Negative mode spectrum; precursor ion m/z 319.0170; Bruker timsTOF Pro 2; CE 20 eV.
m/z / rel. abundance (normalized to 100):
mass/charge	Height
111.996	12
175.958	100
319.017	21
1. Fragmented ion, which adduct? [M-H]-
2. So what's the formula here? C11H13ClN2O5S
3. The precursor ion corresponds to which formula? C11H12ClN2O5S-
4. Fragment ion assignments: 175.958 C5H3ClNO2S-, 111.996 C5H3ClN-
5. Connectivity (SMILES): COC1CC(C(=O)O)N(S(=O)(=O)c2cncc(Cl)c2)C1
